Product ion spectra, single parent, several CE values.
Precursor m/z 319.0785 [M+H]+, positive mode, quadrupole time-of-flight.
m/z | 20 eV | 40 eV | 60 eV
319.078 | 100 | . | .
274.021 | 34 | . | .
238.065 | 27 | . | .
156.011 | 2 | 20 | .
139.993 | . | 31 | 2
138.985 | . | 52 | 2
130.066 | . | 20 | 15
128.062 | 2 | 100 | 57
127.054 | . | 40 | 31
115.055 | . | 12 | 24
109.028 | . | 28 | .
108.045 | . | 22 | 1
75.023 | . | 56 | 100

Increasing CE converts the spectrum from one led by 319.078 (C12H19N2O4S2+) to one led by 75.023 (C6H3+).
Which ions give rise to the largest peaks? 274.021 C10H12NO4S2+, 156.011 C6H6NO2S+, 139.993 C6H4O2S+, 138.985 C6H3O2S+, 75.023 C6H3+
What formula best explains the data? C12H18N2O4S2
Structure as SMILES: CN(C)S(=O)(=O)c1ccc(S(=O)(=O)NCC2CC2)cc1
